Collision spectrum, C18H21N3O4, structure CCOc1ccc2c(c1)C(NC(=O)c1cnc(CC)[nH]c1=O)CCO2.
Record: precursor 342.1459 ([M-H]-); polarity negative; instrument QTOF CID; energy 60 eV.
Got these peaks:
tall (> 30 %)	134.0244, 135.0322
medium (5–30 %)	123.0560, 133.0160
short (≤ 5 %)	94.0540, 148.0513, 163.0635, 166.0620
Collision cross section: 186.3
